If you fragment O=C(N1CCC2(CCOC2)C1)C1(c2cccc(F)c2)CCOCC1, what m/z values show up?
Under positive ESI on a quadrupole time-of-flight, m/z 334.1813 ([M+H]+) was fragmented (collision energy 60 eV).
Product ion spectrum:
**intermediate (5-30%)** 149.077 [C10H10F+], 121.045 [C8H6F+], 135.061 [C9H8F+], 134.053 [C9H7F+], 133.046 [C9H6F+], 123.062 [C8H8F+]
**dominant (>30%)** 109.045 [C7H6F+], 146.053 [C10H7F+]
